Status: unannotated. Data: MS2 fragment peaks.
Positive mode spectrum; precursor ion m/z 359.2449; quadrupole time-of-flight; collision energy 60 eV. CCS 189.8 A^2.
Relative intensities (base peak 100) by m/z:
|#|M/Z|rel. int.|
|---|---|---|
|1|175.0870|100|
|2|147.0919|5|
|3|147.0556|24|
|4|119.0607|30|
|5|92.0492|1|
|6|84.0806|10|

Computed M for [M+H]+: 359.2449 - 1.0073 = 358.2376
The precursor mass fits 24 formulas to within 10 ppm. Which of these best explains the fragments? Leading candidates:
C13H30N10S +0.2 ppm, 27%
C20H30N4O2 +2.1 ppm, 99%
C15H28F2N8 -8.0 ppm, 27%
C25H30N2 -9.1 ppm, 27%
C16H26N10 +9.6 ppm, 27%
Annotation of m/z 175.0870 as C10H11N2O+ requires C20H30N4O2; C25H30N2 cannot supply it.
Top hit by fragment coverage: C20H30N4O2 [+2.1 ppm, RDBE 8]
Diagnostic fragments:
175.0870 C10H11N2O+, loss of C10H20N2O
147.0919 C9H11N2+, loss of C11H20N2O2
147.0556 C8H7N2O+, loss of C12H24N2O
119.0607 C7H7N2+, loss of C13H24N2O2
84.0806 C5H10N+, loss of C15H21N3O2; tetrahydropyridinium (piperidine type)
Here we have N-(1-tert-butylpiperidin-4-yl)-2-(3-ethyl-2-oxo-2,3-dihydro-1H-1,3-benzodiazol-1-yl)acetamide, C20H30N4O2, whose SMILES is CCn1c(=O)n(CC(=O)NC2CCN(C(C)(C)C)CC2)c2ccccc21.
